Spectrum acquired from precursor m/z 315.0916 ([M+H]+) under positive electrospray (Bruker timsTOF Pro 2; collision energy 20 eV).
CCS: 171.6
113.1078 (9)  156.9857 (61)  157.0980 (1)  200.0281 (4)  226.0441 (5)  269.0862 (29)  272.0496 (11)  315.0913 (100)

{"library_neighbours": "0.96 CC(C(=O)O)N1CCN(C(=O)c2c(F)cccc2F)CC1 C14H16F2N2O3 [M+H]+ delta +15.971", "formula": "C14H16ClFN2O3", "neutral_losses": "CH2O2 (formic acid (or H2O + CO)) to 269.0862", "name": "2-[4-(2-chloro-4-fluorobenzoyl)piperazin-1-yl]propanoic acid", "smiles": "CC(C(=O)O)N1CCN(C(=O)c2ccc(F)cc2Cl)CC1"}
